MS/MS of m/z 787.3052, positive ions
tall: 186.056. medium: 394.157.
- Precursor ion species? [2M+H]+
- MolecularFormula: C22H20FN3O3
- SMILES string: Cc1c(C(=O)N2CCN(C(=O)c3ccc(F)cc3)CC2)c(O)nc2ccccc12
- Which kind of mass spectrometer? Bruker timsTOF Pro 2
- CE: 60 eV
- Collision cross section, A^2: 262.1
